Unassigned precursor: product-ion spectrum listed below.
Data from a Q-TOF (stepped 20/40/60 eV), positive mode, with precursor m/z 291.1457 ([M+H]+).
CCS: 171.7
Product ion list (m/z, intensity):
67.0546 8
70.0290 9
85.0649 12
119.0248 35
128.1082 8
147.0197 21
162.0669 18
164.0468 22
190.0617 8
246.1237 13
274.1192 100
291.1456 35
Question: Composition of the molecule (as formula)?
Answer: C14H18N4O3
Question: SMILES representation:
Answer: NC(=O)c1ccc(NC(=O)N2CCOCC3(CC3)C2)cn1
